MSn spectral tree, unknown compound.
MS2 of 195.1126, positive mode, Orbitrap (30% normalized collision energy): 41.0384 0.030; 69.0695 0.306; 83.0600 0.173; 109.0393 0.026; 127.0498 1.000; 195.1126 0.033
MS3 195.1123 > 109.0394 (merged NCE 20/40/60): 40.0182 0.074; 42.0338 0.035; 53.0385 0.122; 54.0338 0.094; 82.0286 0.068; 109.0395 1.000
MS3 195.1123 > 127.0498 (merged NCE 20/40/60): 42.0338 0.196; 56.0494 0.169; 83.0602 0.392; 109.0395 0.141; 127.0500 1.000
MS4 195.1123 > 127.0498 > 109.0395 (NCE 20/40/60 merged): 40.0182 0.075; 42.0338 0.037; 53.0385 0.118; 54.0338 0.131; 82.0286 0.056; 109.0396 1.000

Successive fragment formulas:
C10H15N2O2+ -(C5H10O)-> C5H5N2O+
C10H15N2O2+ -(C5H8)-> C5H7N2O2+ -(H2O)-> C5H5N2O+
Adduct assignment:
[M+H]+
Suggest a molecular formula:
C10H14N2O2
Connectivity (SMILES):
Cc1c(C(=O)O)cnn1C1CCCC1
